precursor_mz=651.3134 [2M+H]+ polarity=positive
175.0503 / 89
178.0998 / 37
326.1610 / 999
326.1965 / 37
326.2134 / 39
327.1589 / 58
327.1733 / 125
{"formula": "C17H19N5O2", "groups": "amide; benzene ring; pyrrolidine; imidazole", "smiles": "n1ccn(C)c1C1CCN(C(=O)c2ccc3c(c2)[nH]c(=O)n3C)C1", "instrument": "Bruker timsTOF Pro 2", "collision_energy": "40 eV", "ccs": "287.6"}
